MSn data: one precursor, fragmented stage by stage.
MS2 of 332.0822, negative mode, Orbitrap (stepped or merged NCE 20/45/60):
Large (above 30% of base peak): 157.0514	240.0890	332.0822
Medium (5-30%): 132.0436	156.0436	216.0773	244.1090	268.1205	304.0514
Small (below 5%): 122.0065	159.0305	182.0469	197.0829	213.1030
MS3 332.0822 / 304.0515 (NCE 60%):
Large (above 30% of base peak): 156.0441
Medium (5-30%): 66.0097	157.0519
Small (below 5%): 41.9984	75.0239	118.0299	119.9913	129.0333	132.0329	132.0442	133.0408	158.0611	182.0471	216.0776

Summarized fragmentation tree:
C14H14N5O3S-, minus C2H4 gives C12H10N5O3S-
How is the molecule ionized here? [M-H]-. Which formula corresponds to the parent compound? C14H15N5O3S. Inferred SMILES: CC1(NC(=O)c2ccc3c(c2)S(=O)(=O)Nc2ncnn2-3)CCC1.
